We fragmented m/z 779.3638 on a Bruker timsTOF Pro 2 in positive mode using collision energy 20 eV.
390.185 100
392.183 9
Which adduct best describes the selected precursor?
[2M+H]+
Anyone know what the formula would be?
C20H27N3O3S
Which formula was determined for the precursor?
C40H55N6O6S2+
Proposed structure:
CC1(n2cc(CNCC3CCOC3c3ccccc3)cn2)CCS(=O)(=O)C1
